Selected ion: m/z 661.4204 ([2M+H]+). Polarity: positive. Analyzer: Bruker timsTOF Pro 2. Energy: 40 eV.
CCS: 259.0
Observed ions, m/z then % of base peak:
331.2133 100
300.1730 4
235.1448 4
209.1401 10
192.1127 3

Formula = C18H26N4O2
Rdbe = 8
Smiles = Cc1c(C2C(NC(C)CCc3ccco3)CC(=O)N2C)cnn1C
